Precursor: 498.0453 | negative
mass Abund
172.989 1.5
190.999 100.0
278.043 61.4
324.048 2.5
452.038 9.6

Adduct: [M+HCOO]-
Formula: C18H13F6NO4S
Fragments: 452.038 C18H12F6NO4S-, 190.999 C4H6F3O3S-
Smiles: N#Cc1c(Oc2cccc(OS(=O)(=O)CCCC(F)(F)F)c2)cccc1C(F)(F)F
Name: BAY 59-3074
Instrument: Orbitrap ID-X
Collision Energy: NCE 15
